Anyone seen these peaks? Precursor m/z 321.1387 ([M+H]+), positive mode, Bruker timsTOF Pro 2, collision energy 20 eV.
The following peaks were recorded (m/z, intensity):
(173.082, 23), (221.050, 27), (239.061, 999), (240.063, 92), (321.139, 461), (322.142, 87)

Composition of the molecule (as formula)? C15H20N4O2S. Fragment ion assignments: 239.061 C9H11N4O2S+. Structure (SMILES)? Cc1cccc(S(=O)(=O)Nc2ncn(C3CCCCC3)n2)c1.
